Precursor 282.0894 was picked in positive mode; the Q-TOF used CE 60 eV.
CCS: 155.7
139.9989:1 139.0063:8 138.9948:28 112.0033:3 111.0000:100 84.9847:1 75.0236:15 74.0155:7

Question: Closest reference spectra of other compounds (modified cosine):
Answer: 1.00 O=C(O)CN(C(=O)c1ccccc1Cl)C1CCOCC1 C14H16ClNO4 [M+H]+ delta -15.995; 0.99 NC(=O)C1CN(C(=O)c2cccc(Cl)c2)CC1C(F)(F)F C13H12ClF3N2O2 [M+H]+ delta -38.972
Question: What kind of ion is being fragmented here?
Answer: [M+H]+
Question: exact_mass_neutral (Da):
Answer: 281.0819
Question: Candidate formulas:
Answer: C14H16ClNO3 (+0.9 ppm), C12H12FN3O4 (+3.3 ppm), C10H14F3N3OS (+4.1 ppm), C8H17ClN5O2P (+4.6 ppm), C20H11NO (-6.9 ppm); 31 CHNOPSFCl formulas within 10 ppm
Question: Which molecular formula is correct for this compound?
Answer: C14H16ClNO3
Question: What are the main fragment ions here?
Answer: 138.9948 C7H4ClO+; 111.0000 C6H4Cl+; 75.0236 C6H3+; 74.0155 C6H2+
Question: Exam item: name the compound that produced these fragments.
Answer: 3-[1-(2-chlorophenyl)-N-cyclopropylformamido]-2-methylpropanoic acid
Question: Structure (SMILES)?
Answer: CC(CN(C(=O)c1ccccc1Cl)C1CC1)C(=O)O
